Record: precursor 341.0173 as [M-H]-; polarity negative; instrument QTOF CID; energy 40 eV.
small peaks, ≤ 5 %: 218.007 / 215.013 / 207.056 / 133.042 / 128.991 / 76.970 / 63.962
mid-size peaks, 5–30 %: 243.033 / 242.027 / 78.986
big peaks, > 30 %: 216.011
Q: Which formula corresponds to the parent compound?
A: C14H12ClFN2O3S
Q: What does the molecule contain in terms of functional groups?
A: amide, aniline nitrogen, sulfonamide, benzene ring, aryl fluoride, aryl chloride
Q: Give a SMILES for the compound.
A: CS(=O)(=O)Nc1ccc(NC(=O)c2ccc(Cl)cc2F)cc1
